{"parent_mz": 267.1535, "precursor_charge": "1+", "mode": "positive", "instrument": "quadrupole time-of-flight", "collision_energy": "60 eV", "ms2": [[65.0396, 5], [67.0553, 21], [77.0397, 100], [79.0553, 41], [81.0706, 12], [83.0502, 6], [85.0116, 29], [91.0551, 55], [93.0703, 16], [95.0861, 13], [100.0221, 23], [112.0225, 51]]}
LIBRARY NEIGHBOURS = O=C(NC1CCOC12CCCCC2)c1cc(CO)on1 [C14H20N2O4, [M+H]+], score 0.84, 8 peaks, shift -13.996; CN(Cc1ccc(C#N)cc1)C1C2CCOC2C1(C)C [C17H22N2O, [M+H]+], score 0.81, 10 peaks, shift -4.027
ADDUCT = [M+H]+
FORMULA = C14H22N2OS
FRAGMENTS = 112.0225 C5H6NS+; 100.0221 C4H6NS+; 91.0551 C7H7+; 79.0553 C6H7+; 77.0397 C6H5+
SMILES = Cc1ncsc1CNC(C1CCOCC1)C1CC1
